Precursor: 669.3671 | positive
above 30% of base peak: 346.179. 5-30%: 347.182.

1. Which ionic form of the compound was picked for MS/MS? [2M+Na]+
2. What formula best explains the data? C21H25NO2
3. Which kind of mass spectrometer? Bruker timsTOF Pro 2
4. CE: 20 eV
5. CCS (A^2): 262.7
